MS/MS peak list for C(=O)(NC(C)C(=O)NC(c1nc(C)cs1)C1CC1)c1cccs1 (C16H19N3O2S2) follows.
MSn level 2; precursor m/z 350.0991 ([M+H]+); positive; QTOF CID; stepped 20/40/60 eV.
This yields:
m/z=110.9902; intensity=20 | m/z=112.0220; intensity=5 | m/z=113.0290; intensity=2 | m/z=119.0730; intensity=3 | m/z=137.0299; intensity=27 | m/z=150.0378; intensity=26 | m/z=152.0534; intensity=100 | m/z=154.0414; intensity=9 | m/z=169.0799; intensity=4 | m/z=182.0273; intensity=3 | m/z=350.0995; intensity=7
